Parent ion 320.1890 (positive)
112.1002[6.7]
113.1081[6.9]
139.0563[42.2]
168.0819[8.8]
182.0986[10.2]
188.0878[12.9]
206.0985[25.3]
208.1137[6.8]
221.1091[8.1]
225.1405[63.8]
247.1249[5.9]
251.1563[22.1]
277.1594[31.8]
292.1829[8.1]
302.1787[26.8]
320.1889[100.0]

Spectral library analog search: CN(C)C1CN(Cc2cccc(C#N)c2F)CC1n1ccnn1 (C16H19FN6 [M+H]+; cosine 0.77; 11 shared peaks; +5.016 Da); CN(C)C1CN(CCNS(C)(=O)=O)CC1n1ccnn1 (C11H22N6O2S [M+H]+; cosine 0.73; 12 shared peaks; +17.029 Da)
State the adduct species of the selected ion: [M+H]+
Write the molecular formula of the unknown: C16H22FN5O
Molecular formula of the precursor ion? C16H23FN5O+
Peak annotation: 302.1787 C16H21FN5+; 251.1563 C14H20FN2O+; 225.1405 C12H18FN2O+; 206.0985 C12H13FNO+; 188.0878 C12H11FN+; 182.0986 C10H13FNO+; 168.0819 C9H11FNO+; 139.0563 C8H8FO+
Neutral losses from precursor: H2O (water) to 302.1787
Index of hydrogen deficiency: 8
Identified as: (3-{[(3R,4S)-3-(dimethylamino)-4-(1H-1,2,3-triazol-1-yl)pyrrolidin-1-yl]methyl}-4-fluorophenyl)methanol
Resolved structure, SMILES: C1(N(C)C)CN(Cc2cc(CO)ccc2F)CC1n1ccnn1
MS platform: Bruker timsTOF Pro 2
CE: 20 eV
CCS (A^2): 174.5
